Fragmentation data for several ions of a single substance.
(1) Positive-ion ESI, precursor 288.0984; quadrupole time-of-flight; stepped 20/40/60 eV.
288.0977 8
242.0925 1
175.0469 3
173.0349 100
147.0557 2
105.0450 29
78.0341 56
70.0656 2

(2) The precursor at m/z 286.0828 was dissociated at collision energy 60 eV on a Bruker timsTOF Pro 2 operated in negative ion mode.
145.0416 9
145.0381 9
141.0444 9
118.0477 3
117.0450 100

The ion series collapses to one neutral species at 287.0911 from 288.0984 as [M+H]+; 287.0901 from 286.0828 as [M-H]-.
{"formula": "C14H13N3O4", "fragments": "from the [M-H]- precursor, 145.0416 C8H5N2O-, 117.0450 C7H5N2-", "smiles": "O=C(O)C1CCCN1C(=O)c1cnc2ccccn2c1=O"}
